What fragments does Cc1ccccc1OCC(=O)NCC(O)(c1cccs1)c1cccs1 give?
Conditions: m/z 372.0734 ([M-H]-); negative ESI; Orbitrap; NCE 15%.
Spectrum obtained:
41.9979 : 10 (CNO-); 75.0080 : 8; 107.0493 : 100 (C7H7O-); 126.9850 : 4; 138.0008 : 3 (C6H4NOS-)
180.0111 : 33 (C8H6NO2S-); 288.0681 : 78
